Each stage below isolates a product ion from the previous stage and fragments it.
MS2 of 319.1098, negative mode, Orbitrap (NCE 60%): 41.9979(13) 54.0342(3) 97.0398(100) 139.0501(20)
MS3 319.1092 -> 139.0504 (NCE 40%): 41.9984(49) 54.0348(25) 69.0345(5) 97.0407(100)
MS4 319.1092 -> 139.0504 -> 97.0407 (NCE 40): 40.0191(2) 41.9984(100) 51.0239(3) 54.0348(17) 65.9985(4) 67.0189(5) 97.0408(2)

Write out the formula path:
C16H16FN2O4- -(C10H9FO2)-> C6H7N2O2- -(C2H2O)-> C4H5N2O-
adduct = [M-H]-
formula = C16H17FN2O4
class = Benzene and substituted derivatives / Halobenzenes
smiles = COC(=O)C1C(c2cccc(F)c2)c2c([nH][nH]c2=O)CC1(C)O
